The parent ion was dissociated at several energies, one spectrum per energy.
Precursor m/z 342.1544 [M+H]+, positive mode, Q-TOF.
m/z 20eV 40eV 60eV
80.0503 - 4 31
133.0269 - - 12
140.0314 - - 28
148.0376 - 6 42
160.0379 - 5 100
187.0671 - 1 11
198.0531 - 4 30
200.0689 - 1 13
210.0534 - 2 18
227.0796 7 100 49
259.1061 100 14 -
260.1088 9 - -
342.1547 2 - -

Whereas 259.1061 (C12H14F3N2O+) is the most intense fragment under gentle conditions, 160.0379 (C7H5F3N+) prevails under harsh ones.
1. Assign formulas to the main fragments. 259.1061 C12H14F3N2O+, 227.0796 C11H10F3N2+, 210.0534 C11H7F3N+, 200.0689 C10H9F3N+, 198.0531 C10H7F3N+, 160.0379 C7H5F3N+, 148.0376 C6H5F3N+
2. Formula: C15H18F3N5O
3. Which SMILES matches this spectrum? COC1CC(c2nncn2C)N(Cc2ccc(C(F)(F)F)cn2)C1
